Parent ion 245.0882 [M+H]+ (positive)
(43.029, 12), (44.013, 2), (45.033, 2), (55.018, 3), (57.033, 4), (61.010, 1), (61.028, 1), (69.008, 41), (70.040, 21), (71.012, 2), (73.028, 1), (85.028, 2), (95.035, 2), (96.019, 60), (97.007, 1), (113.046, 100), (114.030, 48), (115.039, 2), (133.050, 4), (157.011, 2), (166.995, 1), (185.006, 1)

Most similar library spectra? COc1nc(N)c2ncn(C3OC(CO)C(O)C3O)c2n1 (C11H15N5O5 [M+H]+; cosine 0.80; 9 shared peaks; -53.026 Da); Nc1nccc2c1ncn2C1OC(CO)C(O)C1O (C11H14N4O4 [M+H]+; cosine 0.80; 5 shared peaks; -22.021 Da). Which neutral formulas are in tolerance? C8H12N4O5 (+0.6 ppm), C8H18ClFN2OS (-1.3 ppm), C6H14F2N4O2S (+1.5 ppm), C9H16N4S2 (-2.9 ppm), C11H17ClN2S (+3.4 ppm); 8 CHNOPSFCl formulas within 5 ppm. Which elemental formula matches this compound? C8H12N4O5. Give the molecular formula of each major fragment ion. 113.046 C3H5N4O+, 96.019 C3H2N3O+, 70.040 C2H4N3+. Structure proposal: NC(=O)c1ncn(C2OC(CO)C(O)C2O)n1. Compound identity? ribavirin. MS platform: Orbitrap ID-X, MSn scans merged into one pseudo-MS2. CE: NCE 15/20/40/60 merged.
